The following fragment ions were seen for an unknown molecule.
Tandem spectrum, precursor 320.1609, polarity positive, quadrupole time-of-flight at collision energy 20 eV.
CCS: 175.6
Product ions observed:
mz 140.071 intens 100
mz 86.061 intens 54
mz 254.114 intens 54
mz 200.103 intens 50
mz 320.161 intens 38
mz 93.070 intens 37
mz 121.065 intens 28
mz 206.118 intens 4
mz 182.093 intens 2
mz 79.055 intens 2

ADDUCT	[M+H]+
FORMULA	C16H21N3O4
SMILES	C1=CC2CC1C(C(=O)N1CCOCC1c1noc(COC)n1)C2
